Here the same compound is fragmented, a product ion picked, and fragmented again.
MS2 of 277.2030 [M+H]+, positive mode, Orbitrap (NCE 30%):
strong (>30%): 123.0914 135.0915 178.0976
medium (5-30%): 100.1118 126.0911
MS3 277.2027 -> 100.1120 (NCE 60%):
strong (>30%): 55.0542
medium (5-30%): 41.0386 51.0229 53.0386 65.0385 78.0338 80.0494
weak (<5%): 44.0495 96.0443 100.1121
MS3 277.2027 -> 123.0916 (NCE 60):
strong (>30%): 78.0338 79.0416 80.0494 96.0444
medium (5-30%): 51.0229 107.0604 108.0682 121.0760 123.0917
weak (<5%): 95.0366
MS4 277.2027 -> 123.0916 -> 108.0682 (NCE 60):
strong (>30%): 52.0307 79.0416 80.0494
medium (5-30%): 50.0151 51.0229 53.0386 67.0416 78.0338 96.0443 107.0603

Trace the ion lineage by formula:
C15H25N4O+ -(C9H11N3O)-> C6H14N+
C15H25N4O+ -(C8H14N2O)-> C7H11N2+ -(CH3)-> C6H8N2+
State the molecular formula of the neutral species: C15H24N4O. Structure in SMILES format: CN(C)c1ncccc1CNC(=O)N1CCCCCC1.
